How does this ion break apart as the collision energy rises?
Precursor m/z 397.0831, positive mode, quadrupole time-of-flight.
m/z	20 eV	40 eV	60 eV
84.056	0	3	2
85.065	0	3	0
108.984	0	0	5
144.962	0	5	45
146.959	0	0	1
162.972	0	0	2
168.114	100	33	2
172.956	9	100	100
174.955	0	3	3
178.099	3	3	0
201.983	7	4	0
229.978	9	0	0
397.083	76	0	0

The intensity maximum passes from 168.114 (C8H14N3O+) at low energy to 172.956 (C7H3Cl2O+) at high energy.
Q: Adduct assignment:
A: [M+H]+
Q: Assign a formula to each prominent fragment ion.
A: 172.956 C7H3Cl2O+; 168.114 C8H14N3O+; 144.962 C6H3Cl2+
Q: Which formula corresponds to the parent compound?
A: C17H18Cl2N4O3
Q: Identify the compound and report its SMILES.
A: O=C(CNC(=O)c1ccc(Cl)c(Cl)c1)Nc1cnn(CC2CCCO2)c1
